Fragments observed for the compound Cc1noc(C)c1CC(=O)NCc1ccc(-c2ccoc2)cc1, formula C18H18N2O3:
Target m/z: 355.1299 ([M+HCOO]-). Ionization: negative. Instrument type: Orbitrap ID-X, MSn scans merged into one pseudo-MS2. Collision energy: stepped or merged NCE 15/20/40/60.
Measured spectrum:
41.003 | 3.6 "C2HO-" / 44.998 | 100.0 / 69.034 | 32.0 "C4H5O-" / 110.061 | 3.4 "C6H8NO-" / 170.061 | 2.7 "C11H8NO-" / 309.124 | 19.7 "C18H17N2O3-"
